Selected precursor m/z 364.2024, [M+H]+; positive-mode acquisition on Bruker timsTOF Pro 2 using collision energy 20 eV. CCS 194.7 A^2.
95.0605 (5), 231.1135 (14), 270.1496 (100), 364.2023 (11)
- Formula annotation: C22H25N3O2
- Calculated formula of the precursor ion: C22H26N3O2+
- Candidate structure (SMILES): CC1Cc2ccccc2N1C(=O)C1CCCCC1C(=O)Nc1ccncc1
- What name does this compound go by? 2-(2-methyl-2,3-dihydro-1H-indole-1-carbonyl)-N-(pyridin-4-yl)cyclohexane-1-carboxamide
